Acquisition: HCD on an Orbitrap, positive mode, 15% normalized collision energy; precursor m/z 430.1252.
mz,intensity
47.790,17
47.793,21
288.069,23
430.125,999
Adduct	[M+H]+
Formula	C21H23N3O3S2
Precursor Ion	C21H24N3O3S2+
Smiles	CC(C)c1csc(NC(=O)c2ccc(S(=O)(=O)N(C)Cc3ccccc3)cc2)n1
